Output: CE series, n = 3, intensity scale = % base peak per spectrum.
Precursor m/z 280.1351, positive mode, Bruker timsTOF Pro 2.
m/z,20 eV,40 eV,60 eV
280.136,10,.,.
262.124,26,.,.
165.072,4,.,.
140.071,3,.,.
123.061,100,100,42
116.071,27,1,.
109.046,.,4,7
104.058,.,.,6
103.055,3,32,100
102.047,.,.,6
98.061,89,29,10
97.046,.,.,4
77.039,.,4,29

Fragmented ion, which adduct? [M+H]+. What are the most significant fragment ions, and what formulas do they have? 262.124 C15H17FNO2+; 123.061 C8H8F+; 116.071 C5H10NO2+; 98.061 C5H8NO+. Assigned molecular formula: C15H18FNO3. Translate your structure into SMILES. CC(CC(=O)NC1CC(C(=O)O)C1)c1ccc(F)cc1.
